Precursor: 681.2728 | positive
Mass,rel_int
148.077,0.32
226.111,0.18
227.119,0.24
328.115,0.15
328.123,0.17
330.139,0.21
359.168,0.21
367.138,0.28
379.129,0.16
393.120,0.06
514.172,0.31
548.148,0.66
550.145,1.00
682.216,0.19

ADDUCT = [2M+Na]+
NEUTRAL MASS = 329.1427
FORMULA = C19H20FNO3
SMILES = Cc1ccc(C(=O)NC2(c3ccc(F)cc3)CCOCC2)c(O)c1
INSTRUMENT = Bruker timsTOF Pro 2
COLLISION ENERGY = 60 eV
CCS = 244.2
